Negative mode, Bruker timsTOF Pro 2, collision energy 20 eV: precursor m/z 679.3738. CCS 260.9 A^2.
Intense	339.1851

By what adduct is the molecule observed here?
[2M-H]-
Give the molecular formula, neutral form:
C19H24N4O2
